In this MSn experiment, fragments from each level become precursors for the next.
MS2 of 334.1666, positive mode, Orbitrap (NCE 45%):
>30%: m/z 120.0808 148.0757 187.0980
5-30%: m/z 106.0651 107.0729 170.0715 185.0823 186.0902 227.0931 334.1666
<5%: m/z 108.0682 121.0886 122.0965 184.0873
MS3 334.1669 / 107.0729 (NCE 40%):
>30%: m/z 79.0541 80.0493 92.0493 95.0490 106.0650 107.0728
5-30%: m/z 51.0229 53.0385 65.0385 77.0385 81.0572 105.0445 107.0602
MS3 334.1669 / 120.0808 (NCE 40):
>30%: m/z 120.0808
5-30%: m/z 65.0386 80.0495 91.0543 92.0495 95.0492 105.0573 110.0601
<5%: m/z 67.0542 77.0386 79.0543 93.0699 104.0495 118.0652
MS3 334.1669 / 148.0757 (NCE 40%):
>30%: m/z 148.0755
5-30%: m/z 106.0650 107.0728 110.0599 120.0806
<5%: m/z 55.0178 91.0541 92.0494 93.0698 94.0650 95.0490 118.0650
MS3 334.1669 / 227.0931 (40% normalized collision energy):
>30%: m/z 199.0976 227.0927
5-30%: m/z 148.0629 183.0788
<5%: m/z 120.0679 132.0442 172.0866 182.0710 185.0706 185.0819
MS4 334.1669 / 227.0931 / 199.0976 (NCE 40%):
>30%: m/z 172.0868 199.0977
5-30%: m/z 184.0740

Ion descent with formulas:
C19H20N5O+, minus C12H11N4O gives C7H9N+
C19H20N5O+, minus C11H10N4O gives C8H10N+
C19H20N5O+, minus C10H10N4 gives C9H10NO+
C19H20N5O+, minus C7H9N gives C12H11N4O+, minus CO gives C11H11N4+
Identify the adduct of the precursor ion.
[M+H]+
Molecular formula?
C19H19N5O
Elucidated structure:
Cc1cncc(CCC(=O)Nc2ccc(Nc3ncccn3)cc2)c1
